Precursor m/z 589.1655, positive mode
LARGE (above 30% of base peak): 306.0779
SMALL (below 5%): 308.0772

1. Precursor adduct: [2M+Na]+
2. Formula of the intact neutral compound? C13H17NO4S
3. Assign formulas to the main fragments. 306.0779 C13H17NNaO4S+
4. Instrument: Bruker timsTOF Pro 2
5. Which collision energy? stepped 20/40/60 eV
6. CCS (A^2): 237.7
